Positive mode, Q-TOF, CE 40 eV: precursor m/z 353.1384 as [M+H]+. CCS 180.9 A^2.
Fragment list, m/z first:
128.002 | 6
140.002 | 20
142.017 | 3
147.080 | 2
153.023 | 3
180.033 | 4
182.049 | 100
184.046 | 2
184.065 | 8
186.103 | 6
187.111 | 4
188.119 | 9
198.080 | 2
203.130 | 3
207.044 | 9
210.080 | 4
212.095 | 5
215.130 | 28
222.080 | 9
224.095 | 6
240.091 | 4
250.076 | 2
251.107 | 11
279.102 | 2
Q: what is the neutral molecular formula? C16H21ClN4O3
Annotation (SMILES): CC(CN(C(=O)c1nc(N2CCCC2)ncc1Cl)C1CC1)C(=O)O
